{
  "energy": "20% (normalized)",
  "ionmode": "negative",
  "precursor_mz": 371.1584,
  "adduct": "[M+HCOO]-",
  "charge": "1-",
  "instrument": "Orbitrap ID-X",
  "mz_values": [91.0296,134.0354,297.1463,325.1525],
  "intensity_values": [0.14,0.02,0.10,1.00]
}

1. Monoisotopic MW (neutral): 326.1604
2. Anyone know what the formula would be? C15H18N8O
3. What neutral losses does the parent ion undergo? CH2O2 (formic acid from the adduct) to 325.1525
4. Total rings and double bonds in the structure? 11
5. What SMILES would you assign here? CN1CC(NC(=O)c2ccn3nnnc3c2)C(c2cncn2C)C1
